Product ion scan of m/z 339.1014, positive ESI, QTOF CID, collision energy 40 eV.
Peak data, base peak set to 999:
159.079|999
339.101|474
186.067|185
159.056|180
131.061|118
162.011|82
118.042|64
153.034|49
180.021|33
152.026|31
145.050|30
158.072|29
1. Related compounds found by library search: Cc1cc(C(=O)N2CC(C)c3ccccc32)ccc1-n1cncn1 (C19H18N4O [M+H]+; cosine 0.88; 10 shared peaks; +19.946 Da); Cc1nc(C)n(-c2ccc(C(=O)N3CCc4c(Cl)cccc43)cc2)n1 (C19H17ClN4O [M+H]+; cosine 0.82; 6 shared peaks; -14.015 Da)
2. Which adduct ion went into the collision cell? [M+H]+
3. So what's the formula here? C18H15ClN4O
4. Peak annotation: 186.067 C10H8N3O+, 180.021 C9H7ClNO+, 162.011 C9H5ClN+, 152.026 C8H7ClN+
5. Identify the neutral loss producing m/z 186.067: C8H8ClN
6. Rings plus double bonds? 13
7. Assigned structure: Cc1cc(C(=O)N2CCc3c(Cl)cccc32)ccc1-n1cncn1
